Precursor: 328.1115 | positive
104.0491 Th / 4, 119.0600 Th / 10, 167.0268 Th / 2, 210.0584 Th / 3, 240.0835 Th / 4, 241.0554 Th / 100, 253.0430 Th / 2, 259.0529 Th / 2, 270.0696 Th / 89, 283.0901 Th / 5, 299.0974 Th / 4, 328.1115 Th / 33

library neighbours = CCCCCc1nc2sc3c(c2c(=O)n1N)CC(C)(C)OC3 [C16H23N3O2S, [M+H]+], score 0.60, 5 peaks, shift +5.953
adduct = [M+H]+
candidate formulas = C17H17N3O2S (+0.2 ppm), C25H13N (-1.8 ppm), C11H20Cl2FN5O (+4.1 ppm); 29 CHNOPSFCl formulas within 5 ppm
formula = C17H17N3O2S
fragments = 283.0901 C16H15N2OS+; 270.0696 C14H12N3OS+
groups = benzene ring; thiophene; pyrimidine
smiles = CC1(C)Cc2c(sc3nc(-c4ccccc4)n(N)c(=O)c23)CO1
instrument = Orbitrap ID-X
collision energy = NCE 45
